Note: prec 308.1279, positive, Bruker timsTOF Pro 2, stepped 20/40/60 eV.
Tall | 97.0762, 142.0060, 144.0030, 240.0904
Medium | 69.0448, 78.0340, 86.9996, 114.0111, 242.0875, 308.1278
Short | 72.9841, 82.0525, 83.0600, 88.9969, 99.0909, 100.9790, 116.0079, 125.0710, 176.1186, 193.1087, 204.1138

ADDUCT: [M+H]+
FORMULA: C14H18ClN5O
SMILES: CN1CCN(C(=O)c2cc(Cl)cn2C)CC1c1ncc[nH]1
